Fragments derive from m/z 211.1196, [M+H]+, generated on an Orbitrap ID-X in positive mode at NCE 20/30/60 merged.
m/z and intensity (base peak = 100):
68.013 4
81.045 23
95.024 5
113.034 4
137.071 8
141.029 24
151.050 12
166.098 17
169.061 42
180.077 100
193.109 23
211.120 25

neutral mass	210.1117
formula	C9H14N4O2
rdbe	5
groups	amide, imidazole
smiles	CCn1cnc(C(=O)NC)c1C(=O)NC
name	Etimizol
